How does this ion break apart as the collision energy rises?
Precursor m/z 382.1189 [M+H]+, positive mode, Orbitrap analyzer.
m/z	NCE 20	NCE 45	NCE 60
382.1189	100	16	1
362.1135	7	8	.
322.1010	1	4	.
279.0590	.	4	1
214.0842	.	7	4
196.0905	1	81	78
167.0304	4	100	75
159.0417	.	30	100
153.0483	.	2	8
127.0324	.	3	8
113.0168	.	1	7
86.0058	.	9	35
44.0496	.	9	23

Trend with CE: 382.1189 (C18H19F3N3OS+) dominant early, 159.0417 (C8H6F3+) dominant late.
{"fragments": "196.0905 C9H14N3S+, 167.0304 C9H5F2O+, 159.0417 C8H6F3+, 86.0058 C3H4NS+, 44.0496 C2H6N+", "formula": "C18H18F3N3OS", "smiles": "O=C(Cc1ccc(C(F)(F)F)cc1)N1CC2CN(c3nccs3)CC2C1"}
